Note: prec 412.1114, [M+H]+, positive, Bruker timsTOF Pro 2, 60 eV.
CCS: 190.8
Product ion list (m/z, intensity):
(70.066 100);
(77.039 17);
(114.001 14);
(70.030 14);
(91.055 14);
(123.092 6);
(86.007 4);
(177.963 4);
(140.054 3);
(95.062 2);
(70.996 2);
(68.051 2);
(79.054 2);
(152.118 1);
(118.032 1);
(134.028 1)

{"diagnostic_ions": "70.066 = pyrrolinium (proline/pyrrolidine immonium)", "formula": "C16H21N5O4S2", "rdbe": "9", "smiles": "C#CCCC1(CCNC(=O)C2CCCN2S(=O)(=O)c2sc(=O)[nH]c2C)N=N1"}
